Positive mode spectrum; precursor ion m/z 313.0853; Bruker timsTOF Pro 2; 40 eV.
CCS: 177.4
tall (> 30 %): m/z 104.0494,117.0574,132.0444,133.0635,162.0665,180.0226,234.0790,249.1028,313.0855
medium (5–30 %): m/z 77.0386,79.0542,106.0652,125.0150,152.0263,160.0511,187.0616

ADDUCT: [M+H]+
NEUTRAL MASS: 312.0778
FORMULA: C16H13ClN4O
FRAGMENTS: 187.0616 C9H7N4O+; 180.0226 C9H7ClNO+; 162.0665 C8H8N3O+; 160.0511 C8H6N3O+; 132.0444 C8H6NO+; 117.0574 C8H7N+; 104.0494 C7H6N+; 77.0386 C6H5+
GROUPS: amide, benzene ring, aryl chloride
SMILES: c1ccc2c(c1Cl)CN(C(=O)c1ccc3c(c1)nnn3C)C2
NAME: 5-(4-chloro-2,3-dihydro-1H-isoindole-2-carbonyl)-1-methyl-1H-1,2,3-benzotriazole
